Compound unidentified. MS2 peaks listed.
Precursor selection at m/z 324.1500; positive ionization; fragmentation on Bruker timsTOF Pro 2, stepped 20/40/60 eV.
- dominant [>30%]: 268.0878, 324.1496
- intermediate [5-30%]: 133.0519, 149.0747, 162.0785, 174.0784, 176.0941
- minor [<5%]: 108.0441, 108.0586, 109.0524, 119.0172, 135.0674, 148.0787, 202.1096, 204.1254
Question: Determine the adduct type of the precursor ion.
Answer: [M+H]+
Question: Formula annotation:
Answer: C14H21N5O2S
Question: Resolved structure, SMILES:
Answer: Cc1nc(N2CCS(=O)(=O)CC2)c2cnn(C(C)(C)C)c2n1
Question: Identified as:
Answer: 4-{1-tert-butyl-6-methyl-1H-pyrazolo[3,4-d]pyrimidin-4-yl}-1lambda6-thiomorpholine-1,1-dione
